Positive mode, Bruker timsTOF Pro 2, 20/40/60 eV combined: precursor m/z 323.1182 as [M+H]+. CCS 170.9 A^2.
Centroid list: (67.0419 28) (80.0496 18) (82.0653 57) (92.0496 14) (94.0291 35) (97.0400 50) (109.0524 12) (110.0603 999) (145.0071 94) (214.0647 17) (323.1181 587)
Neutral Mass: 322.1100
Formula: C14H18N4O3S
Precursor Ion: C14H19N4O3S+
Smiles: Cc1ccc(OC2CCN(S(=O)(=O)c3ccnn3C)C2)cn1
